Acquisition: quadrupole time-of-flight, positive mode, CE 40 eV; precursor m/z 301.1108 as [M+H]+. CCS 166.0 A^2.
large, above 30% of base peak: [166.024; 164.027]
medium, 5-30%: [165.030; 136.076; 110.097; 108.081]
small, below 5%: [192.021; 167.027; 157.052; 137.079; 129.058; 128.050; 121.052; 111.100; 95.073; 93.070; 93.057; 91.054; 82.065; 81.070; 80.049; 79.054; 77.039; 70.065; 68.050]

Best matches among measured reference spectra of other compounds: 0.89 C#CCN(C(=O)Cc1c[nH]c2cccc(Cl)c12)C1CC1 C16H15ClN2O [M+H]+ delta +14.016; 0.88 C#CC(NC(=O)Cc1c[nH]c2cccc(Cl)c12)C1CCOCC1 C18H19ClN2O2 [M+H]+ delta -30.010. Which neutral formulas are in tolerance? C17H17ClN2O (+1.9 ppm), C12H17FN4O2S (-7.0 ppm), C18H20S2 (+9.6 ppm); 44 CHNOPSFCl formulas within 10 ppm. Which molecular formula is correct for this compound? C17H17ClN2O. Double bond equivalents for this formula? 10. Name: 2-(4-chloro-1H-indol-3-yl)-1-(3-ethynylpiperidin-1-yl)ethan-1-one. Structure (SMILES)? c1ccc(Cl)c2c(CC(=O)N3CCCC(C#C)C3)c[nH]c12.
